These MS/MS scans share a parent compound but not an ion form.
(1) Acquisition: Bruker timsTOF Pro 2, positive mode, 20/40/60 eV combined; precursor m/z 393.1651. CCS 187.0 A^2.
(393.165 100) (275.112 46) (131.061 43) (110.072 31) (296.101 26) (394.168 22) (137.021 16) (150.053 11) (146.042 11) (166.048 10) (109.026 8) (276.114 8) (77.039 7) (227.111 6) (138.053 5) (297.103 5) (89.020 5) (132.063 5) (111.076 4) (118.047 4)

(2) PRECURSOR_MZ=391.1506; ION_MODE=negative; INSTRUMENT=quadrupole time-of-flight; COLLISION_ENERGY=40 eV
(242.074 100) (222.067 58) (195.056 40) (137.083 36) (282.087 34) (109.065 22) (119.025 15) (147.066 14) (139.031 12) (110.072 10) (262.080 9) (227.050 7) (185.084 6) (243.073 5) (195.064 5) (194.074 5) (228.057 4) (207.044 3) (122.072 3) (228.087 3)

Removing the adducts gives 392.1578 from 393.1651 as [M+H]+; 392.1579 from 391.1506 as [M-H]-.
So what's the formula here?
C18H19F3N6O
Major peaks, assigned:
from the [M-H]- precursor, 282.087 C13H11F3N3O-, 242.074 C13H9FN3O-, 195.056 C12H7N2O-, 137.083 C6H9N4-, 110.072 C5H8N3-
Annotated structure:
CCc1nc(CN2CCC(c3nc(-c4ccccc4)no3)(C(F)(F)F)C2)n[nH]1
Putative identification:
5-{1-[(5-ethyl-1H-1,2,4-triazol-3-yl)methyl]-3-(trifluoromethyl)pyrrolidin-3-yl}-3-phenyl-1,2,4-oxadiazole
